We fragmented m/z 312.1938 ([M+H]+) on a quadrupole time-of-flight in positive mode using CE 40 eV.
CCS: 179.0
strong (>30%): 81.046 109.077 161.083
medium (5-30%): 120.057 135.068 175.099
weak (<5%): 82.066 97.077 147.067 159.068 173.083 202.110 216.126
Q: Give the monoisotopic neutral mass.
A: 311.1858
Q: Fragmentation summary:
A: 161.083 C8H9N4+, 109.077 C6H9N2+, 81.046 C4H5N2+
Q: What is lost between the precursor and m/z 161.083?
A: C8H13N3
Q: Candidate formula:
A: C16H21N7
Q: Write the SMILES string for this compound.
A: n1ccc(CN2CCC(Nc3ccc4nccn4n3)C2)n1CC
